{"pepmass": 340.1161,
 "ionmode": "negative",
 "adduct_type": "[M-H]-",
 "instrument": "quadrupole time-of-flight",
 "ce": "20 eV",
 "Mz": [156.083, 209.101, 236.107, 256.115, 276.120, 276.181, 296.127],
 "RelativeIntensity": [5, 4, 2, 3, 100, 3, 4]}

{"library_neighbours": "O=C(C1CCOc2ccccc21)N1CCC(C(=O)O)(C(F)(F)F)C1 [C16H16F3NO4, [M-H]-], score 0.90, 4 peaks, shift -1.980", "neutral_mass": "341.1239", "candidate_formulas": "C17H18F3NO3 (-1.5 ppm), C10H15F4N7O2 (+3.1 ppm), C9H17F2N7O5 (-7.5 ppm); 61 CHNOPSFCl formulas within 10 ppm", "formula": "C17H18F3NO3", "precursor_ion": "C17H17F3NO3-", "fragments": "296.127 C16H17F3NO-; 276.120 C16H16F2NO-", "neutral_losses": "CO2 (carbon dioxide) to 296.127", "smiles": "O=C(C1CCCc2ccccc21)N1CCC(C(=O)O)(C(F)(F)F)C1"}
